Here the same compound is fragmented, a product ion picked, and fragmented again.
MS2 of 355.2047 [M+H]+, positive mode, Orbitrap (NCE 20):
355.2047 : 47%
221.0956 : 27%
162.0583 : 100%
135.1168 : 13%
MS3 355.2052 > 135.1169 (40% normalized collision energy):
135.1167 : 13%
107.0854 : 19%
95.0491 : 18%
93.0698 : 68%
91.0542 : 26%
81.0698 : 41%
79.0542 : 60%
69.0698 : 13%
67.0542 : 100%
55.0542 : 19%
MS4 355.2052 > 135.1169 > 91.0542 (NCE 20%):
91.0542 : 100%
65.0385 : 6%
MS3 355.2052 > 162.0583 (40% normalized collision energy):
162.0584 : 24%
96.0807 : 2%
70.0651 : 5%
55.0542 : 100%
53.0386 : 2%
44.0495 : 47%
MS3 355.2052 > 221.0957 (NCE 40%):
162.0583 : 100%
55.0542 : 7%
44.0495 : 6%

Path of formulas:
C18H31N2O3S+ -(C8H16N2O3S)-> C10H15+ -(C3H8)-> C7H7+
C18H31N2O3S+ -(C12H19NO)-> C6H12NO2S+
C18H31N2O3S+ -(C10H14)-> C8H17N2O3S+
Chemical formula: C18H30N2O3S. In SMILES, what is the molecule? CN(CC(=O)N(C)C1C2CC3CC(C2)CC1C3)C1CCS(=O)(=O)C1.
